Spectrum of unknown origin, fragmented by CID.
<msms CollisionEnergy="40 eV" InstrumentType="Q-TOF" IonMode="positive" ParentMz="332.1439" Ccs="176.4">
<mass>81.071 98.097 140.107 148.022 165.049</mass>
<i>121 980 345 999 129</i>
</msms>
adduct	[M+H]+
formula	C17H21N3O2S
groups	amide, benzene ring, thiazole
smiles	CC(=O)NC(C(=O)NCc1nc2ccccc2s1)C1CCCC1
